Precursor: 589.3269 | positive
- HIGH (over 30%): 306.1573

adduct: [2M+Na]+
neutral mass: 283.1685
formula: C17H21N3O
fragments: 306.1573 C17H21N3NaO+
instrument: Bruker timsTOF Pro 2
collision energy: 60 eV
ccs: 244.9
